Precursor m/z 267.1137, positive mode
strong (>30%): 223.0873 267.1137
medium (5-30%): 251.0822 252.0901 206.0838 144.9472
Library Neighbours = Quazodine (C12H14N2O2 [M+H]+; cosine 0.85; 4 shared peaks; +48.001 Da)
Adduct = [M+H]+
Neutral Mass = 266.1055
Candidate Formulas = C9H14N8S (+0.8 ppm), C7H16FN6O2P (+2.9 ppm), C16H14N2O2 (+3.4 ppm); 10 CHNOPSFCl formulas within 5 ppm
Formula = C16H14N2O2
Fragments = 252.0901 C15H12N2O2+, 251.0822 C15H11N2O2+, 223.0873 C14H11N2O+, 206.0838 C14H10N2+
Rdbe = 11
Smiles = COc1cc2ncc(-c3ccccc3)nc2cc1OC
Instrument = Orbitrap ID-X
Collision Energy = NCE 45
